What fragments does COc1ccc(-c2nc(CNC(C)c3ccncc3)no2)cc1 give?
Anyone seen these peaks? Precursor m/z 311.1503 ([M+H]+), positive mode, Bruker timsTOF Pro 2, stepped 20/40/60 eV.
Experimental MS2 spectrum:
77.039; 10 C6H5+ / 80.050; 29 C5H6N+ / 94.065; 16 C6H8N+ / 103.055; 4 / 106.066; 21 C7H8N+ / 107.060; 10 C6H7N2+ / 118.066; 4 C8H8N+ / 119.062; 4 C7H7N2+ / 121.076; 20 C7H9N2+ / 122.084; 100 C7H10N2+ / 132.081; 4 / 135.047; 35 / 135.092; 10 C8H11N2+ / 228.118; 16 / 311.151; 21 C17H19N4O2+
